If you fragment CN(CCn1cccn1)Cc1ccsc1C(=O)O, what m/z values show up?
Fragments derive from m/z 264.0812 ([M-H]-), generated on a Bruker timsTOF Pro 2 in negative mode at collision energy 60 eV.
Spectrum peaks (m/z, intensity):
mz: 66.0335, int: 11
mz: 67.0292, int: 30
mz: 82.9951, int: 100
